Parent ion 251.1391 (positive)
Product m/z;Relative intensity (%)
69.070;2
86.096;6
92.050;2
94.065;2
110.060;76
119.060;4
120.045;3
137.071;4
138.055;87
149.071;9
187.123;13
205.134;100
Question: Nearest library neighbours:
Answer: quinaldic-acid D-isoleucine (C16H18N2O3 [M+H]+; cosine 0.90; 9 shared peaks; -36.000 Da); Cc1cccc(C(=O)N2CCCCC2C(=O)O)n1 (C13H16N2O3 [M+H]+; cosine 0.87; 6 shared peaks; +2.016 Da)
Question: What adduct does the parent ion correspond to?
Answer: [M+H]+
Question: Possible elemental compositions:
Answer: C13H18N2O3 (+0.3 ppm), C11H20F2N2S (+1.2 ppm), C10H19FN2O4 (-4.2 ppm), C7H19N6O2P (+4.4 ppm); 5 CHNOPSFCl formulas within 5 ppm
Question: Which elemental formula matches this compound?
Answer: C13H18N2O3
Question: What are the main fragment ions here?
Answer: 205.134 C12H17N2O+, 138.055 C7H8NO2+, 110.060 C6H8NO+
Question: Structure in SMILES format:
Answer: Cc1cccnc1C(=O)NC(CC(C)C)C(=O)O
Question: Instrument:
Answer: Orbitrap ID-X
Question: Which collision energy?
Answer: NCE 30
